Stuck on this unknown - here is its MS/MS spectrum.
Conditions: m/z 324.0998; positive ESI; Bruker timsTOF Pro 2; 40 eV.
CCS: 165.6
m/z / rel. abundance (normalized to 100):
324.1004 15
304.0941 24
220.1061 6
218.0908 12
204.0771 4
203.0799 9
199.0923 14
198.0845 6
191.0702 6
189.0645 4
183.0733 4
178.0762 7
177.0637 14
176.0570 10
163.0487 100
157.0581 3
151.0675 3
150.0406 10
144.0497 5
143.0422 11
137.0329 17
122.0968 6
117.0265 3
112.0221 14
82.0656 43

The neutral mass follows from [M+H]+ as 324.0998 - 1.0073 = 323.0925 Da.
Of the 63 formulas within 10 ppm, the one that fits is C12H16F3N3O2S (+3.1 ppm, RDBE 5).
Identify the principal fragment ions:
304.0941 C12H16F2N3O2S+, loss of hydrogen fluoride (FH)
218.0908 C9H11F3N3+, loss of C3H6O2S
177.0637 C7H8F3N2+, loss of C5H9NO2S
163.0487 C6H6F3N2+, loss of C6H11NO2S
137.0329 C4H4F3N2+, loss of C8H13NO2S
112.0221 C5H6NS+, loss of C7H11F3N2O2
82.0656 C5H8N+, loss of C7H9F3N2O2S
The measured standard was 1-(cyclopropanesulfonyl)-4-[5-(trifluoromethyl)-1H-imidazol-2-yl]piperidine (C12H16F3N3O2S), SMILES n1cc(C(F)(F)F)[nH]c1C1CCN(S(=O)(=O)C2CC2)CC1.
